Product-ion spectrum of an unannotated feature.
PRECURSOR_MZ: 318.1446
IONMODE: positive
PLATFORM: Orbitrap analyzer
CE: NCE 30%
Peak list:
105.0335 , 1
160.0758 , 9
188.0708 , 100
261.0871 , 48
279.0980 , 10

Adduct [M+H]+ -> M = 318.1446 - 1.0073 = 317.1373 Da
Tolerance 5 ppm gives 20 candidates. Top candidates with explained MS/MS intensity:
C16H19N3O4 -0.7 ppm, 94%
C10H20N7O3P +2.5 ppm, 94%
C9H25ClN5O3P -3.2 ppm, 93%
Equal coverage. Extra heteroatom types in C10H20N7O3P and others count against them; C16H19N3O4 stands (-0.7 ppm, RDBE 9).
Observed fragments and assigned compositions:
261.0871 C13H13N2O4+, loss of C3H7N
188.0708 C11H10NO2+, loss of C5H10N2O2
160.0758 C10H10NO+, loss of C6H10N2O3
Fragment-to-structure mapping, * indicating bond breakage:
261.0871 *C(=O)c1ccc(C(=O)N2CCOC(C(N)=O)C2)cc1
188.0708 *C(=O)c1ccc(C(=O)NC2CC2)cc1
160.0758 *c1ccc(C(=O)NC2CC2)cc1
We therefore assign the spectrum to NC(=O)C1CN(C(=O)c2ccc(C(=O)NC3CC3)cc2)CCO1, a compound of formula C16H19N3O4.
